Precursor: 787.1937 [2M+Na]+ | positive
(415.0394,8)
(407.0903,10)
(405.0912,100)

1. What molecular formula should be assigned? C17H22N2O4S2
2. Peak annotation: 405.0912 C17H22N2NaO4S2+
3. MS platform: Bruker timsTOF Pro 2
4. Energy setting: 20/40/60 eV combined
5. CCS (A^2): 255.5
